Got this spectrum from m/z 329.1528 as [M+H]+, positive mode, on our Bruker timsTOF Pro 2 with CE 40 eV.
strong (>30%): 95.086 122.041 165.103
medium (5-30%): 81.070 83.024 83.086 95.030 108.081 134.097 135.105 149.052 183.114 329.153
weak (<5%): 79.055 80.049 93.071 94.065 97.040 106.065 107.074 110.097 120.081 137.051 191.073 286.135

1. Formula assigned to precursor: C16H18FN6O+
2. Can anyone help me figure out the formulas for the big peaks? 165.103 C9H13N2O+, 95.030 C6H4F+, 83.086 C6H11+, 83.024 C3H3N2O+, 81.070 C6H9+
3. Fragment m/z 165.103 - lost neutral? C7H5FN4
4. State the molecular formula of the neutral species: C16H17FN6O
5. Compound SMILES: C1CCCCC1c1nc(Cn2nnc(-c3cccc(F)c3)n2)no1
